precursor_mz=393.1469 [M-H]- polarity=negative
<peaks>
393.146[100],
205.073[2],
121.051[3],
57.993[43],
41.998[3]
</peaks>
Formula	C20H19FN6O2
Class	Haloquinolines
Smiles	O=C(NO)c1cnc(N2CC3C(C2)C3NCc2ccc3cc(F)ccc3n2)nc1
Name	Nanatinostat
Instrument	Orbitrap ID-X
Collision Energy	merged NCE 20/45/60
